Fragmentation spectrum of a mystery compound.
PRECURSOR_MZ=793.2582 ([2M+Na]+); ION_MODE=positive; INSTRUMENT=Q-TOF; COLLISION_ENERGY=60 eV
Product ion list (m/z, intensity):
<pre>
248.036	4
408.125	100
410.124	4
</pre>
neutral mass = 385.1348
formula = C21H23NO4S
smiles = O=C(NC1(c2ccccc2)CCOCC1)C1CCS(=O)(=O)c2ccccc21
